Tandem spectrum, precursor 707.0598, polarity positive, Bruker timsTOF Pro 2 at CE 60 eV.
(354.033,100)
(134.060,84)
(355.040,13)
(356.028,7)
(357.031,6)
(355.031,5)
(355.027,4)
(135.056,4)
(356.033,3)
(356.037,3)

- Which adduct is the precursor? [2M+H]+
- What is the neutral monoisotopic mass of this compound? 353.0252
- Formula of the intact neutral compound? C12H11N5O4S2
- Inferred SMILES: NS(=O)(=O)c1ccc(S(=O)(=O)Nc2ccc3nncn3c2)cc1
- Name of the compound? N1-{[1,2,4]triazolo[4,3-a]pyridin-6-yl}benzene-1,4-disulfonamide
